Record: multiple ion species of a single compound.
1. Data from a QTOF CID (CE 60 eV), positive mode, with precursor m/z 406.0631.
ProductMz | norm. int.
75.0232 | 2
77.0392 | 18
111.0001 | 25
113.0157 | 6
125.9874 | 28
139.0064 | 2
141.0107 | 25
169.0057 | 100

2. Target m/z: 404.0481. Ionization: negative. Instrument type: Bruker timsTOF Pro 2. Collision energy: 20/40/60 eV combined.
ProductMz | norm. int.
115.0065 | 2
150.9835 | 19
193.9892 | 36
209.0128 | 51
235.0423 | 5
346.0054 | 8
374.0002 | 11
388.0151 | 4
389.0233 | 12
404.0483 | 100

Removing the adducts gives 405.0558 from 406.0631 as [M+H]+, 405.0554 from 404.0481 as [M-H]-.
FORMULA	C18H16ClN3O4S
FRAGMENTS	from the [M-H]- precursor, 389.0233 C17H12ClN3O4S-, 388.0151 C17H11ClN3O4S-, 374.0002 C16H9ClN3O4S-, 346.0054 C15H9ClN3O3S-
SMILES	COc1ccc(C(=O)Nc2nc(-c3ccc(OC)c(OC)c3)ns2)cc1Cl
